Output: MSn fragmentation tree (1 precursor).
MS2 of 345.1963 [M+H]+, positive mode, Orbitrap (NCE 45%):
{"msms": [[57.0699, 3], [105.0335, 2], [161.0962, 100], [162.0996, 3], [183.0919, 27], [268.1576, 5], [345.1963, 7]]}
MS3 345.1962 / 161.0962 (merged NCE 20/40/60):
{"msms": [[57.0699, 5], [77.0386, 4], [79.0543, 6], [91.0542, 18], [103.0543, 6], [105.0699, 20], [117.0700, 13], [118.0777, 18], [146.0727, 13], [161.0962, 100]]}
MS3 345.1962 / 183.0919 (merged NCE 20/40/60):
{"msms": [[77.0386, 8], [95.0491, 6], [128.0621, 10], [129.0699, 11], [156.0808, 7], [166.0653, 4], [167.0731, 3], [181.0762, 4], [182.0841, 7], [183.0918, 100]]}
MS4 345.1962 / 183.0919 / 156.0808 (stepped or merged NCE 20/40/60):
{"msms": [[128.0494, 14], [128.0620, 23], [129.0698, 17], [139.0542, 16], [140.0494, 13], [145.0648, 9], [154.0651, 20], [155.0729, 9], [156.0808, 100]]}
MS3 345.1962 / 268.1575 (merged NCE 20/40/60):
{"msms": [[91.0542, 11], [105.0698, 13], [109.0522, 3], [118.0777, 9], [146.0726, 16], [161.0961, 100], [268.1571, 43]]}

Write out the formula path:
C23H25N2O+, minus C12H12N2 gives C11H13O+
C23H25N2O+, minus C11H14O gives C12H11N2+, minus CHN gives C11H10N+
C23H25N2O+, minus C6H5 gives C17H20N2O+
1. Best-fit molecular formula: C23H24N2O
2. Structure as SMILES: CC(C)(C)c1ccc(C(=O)Nc2ccc(Nc3ccccc3)cc2)cc1
